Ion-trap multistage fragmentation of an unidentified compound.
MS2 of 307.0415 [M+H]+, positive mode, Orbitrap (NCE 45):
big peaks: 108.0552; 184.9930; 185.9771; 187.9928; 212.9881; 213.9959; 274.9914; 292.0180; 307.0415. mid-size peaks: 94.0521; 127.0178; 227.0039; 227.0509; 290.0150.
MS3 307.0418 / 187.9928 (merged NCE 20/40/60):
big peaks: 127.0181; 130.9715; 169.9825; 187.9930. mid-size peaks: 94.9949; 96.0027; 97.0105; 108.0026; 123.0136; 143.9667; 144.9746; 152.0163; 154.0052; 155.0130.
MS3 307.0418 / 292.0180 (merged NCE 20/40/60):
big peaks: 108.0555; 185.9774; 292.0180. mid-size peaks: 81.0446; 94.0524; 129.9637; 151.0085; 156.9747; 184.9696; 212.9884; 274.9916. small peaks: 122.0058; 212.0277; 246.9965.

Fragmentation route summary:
C13H12ClN4OS+, minus CH3 gives C12H9ClN4OS+
Q: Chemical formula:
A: C13H11ClN4OS
Q: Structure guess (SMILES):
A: COc1ccc(Cl)c2sc(NCc3ncccn3)nc12
